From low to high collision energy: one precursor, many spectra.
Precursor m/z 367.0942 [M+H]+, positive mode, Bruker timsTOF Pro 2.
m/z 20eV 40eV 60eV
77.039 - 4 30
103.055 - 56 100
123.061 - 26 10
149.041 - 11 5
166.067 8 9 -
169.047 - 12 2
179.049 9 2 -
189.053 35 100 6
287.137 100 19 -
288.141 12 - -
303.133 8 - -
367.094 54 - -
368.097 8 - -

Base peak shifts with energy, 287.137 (C14H18F3N2O+) first, then 103.055 (C8H7+) at the top of the ramp.
Annotate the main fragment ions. 287.137 C14H18F3N2O+; 189.053 C9H8F3O+; 103.055 C8H7+. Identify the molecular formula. C14H17F3N2O4S. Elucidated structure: CN1CCC(C(=O)NCCc2ccccc2OC(F)(F)F)S1(=O)=O.
